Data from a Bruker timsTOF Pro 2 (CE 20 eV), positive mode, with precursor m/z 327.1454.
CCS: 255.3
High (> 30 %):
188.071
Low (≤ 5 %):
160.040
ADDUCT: [M+H]+
FORMULA: C17H18N4O3
FRAGMENTS: 188.071 C11H10NO2+
SMILES: CCOc1ccc2cc(C(=O)NCc3nc(C4CC4)no3)[nH]c2c1
